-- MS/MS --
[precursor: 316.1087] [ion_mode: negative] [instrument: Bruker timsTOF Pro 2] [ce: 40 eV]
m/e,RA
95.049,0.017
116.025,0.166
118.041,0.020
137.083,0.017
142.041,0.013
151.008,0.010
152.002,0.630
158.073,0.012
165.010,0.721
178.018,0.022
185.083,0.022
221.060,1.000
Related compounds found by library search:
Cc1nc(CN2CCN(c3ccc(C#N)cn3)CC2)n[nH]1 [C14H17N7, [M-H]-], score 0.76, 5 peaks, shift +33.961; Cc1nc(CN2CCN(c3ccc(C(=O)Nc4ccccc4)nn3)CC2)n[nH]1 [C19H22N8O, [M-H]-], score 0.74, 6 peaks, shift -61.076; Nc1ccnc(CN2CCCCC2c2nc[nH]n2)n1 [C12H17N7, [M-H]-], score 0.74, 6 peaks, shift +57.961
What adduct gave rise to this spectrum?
[M-H]-
What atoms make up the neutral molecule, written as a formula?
C14H16ClN7
Note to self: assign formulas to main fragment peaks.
221.060 C10H10ClN4-; 165.010 C7H4ClN3-; 152.002 C6H3ClN3-
Suggested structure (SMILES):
Cc1nc(CN2CCN(c3ncc(C#N)cc3Cl)CC2)n[nH]1
